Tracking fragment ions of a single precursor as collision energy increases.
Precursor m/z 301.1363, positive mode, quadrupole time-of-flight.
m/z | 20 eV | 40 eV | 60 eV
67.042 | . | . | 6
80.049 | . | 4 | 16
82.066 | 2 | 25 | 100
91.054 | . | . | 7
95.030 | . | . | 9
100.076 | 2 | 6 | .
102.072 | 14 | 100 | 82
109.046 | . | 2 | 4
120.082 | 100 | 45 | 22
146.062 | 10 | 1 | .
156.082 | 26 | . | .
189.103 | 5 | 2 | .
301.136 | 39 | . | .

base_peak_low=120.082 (C5H11FNO+); base_peak_high=82.066 (C5H8N+)
By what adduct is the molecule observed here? [M+H]+
Assigned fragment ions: 156.082 C8H11FNO+, 120.082 C5H11FNO+, 102.072 C5H9FN+, 82.066 C5H8N+, 80.049 C5H6N+
Candidate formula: C14H18F2N2O3
Report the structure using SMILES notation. C1C(F)CC(CO)N1C(=O)NCCOc1ccccc1F
